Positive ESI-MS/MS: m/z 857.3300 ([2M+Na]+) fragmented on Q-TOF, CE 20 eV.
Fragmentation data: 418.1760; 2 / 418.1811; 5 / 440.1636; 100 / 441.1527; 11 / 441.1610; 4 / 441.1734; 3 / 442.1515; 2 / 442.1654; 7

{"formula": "C21H27N3O4S", "precursor_ion": "C42H54N6NaO8S2+", "rdbe": "10"}
